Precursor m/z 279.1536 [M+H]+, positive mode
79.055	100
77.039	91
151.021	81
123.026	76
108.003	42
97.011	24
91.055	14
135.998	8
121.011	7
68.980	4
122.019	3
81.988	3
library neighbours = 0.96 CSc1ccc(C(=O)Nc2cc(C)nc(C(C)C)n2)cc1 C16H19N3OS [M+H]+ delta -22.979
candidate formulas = C10H17F3N6 (-1.3 ppm), C20H19F (-2.7 ppm), C15H22N2OS (+3.7 ppm); 18 CHNOPSFCl formulas within 10 ppm
formula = C15H22N2OS
diagnostic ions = 77.039 = phenyl
groups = amide, secondary amine, thioether, benzene ring, pyrrolidine
smiles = CCCN(C(=O)c1ccc(SC)cc1)C1CCNC1
instrument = Bruker timsTOF Pro 2
collision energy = 60 eV
